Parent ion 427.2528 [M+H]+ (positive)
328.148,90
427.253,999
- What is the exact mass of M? 426.2453
- Neutral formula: C24H34N4OS
- Which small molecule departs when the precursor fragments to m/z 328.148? C6H13N
- SMILES: CC1CCN(Cc2csc(N3CCN(C(=O)CCCc4ccccc4)CC3)n2)CC1
- Putative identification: 1-(4-{4-[(4-METHYLPIPERIDIN-1-YL)METHYL]-1,3-THIAZOL-2-YL}PIPERAZIN-1-YL)-4-PHENYLBUTAN-1-ONE
- Which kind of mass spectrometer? Orbitrap ID-X
- CE: 20% (normalized)
